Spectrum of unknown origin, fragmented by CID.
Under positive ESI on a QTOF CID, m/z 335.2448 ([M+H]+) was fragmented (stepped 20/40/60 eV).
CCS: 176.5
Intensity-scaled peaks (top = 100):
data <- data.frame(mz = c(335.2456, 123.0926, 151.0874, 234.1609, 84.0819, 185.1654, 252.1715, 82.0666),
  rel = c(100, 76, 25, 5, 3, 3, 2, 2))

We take [M+H]+, so the intact neutral weighs 335.2448 - 1.0073 = 334.2375 Da.
formula_candidates=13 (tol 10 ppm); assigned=C18H30N4O2; error=+1.9 ppm; rdbe=6
Top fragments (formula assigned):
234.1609 C13H20N3O+, loss of C5H11NO
151.0874 C8H11N2O+, loss of C10H20N2O
123.0926 C7H11N2+, loss of C11H20N2O2
84.0819 C5H10N+, loss of C13H21N3O2; tetrahydropyridinium (piperidine type)
Pieces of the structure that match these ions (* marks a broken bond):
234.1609 *C1CCN(C(=O)Cc2c(C)nn(C)c2C)CC1
151.0874 *C(=O)Cc1c(C)nn(C)c1C
123.0926 *Cc1c(C)nn(C)c1C
84.0819 *C1CCN(*)CC1
These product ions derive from Cc1nn(C)c(C)c1CC(=O)N1CCC(N2CCOC(C)C2)CC1, molecular formula C18H30N4O2.
